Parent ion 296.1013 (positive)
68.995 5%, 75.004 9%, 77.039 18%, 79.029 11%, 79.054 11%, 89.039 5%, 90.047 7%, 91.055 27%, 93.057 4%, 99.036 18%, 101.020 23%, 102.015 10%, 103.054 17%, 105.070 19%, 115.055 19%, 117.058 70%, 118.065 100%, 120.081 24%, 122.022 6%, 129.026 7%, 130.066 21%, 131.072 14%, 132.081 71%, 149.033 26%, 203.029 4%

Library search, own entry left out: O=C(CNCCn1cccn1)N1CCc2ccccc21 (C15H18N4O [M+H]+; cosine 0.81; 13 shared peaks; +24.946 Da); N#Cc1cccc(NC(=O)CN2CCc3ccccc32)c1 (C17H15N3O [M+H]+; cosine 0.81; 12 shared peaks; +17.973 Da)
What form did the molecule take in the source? [M+H]+
Theoretical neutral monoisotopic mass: 295.0932
Formulas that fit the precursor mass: C14H12F3N3O (+2.6 ppm), C11H14ClN7O (-2.8 ppm), C13H23Cl2NS (+4.1 ppm), C10H18ClF4NO2 (-7.4 ppm), C11H16F3N3OS (-8.8 ppm); 36 CHNOPSFCl formulas within 10 ppm
Which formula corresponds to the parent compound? C14H12F3N3O
Precursor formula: C14H13F3N3O+
Label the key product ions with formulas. 132.081 C9H10N+, 118.065 C8H8N+, 117.058 C8H7N+
Enter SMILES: O=C(Cn1ccc(C(F)(F)F)n1)N1CCc2ccccc21
Instrument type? Bruker timsTOF Pro 2
CE: 60 eV
CCS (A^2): 163.9
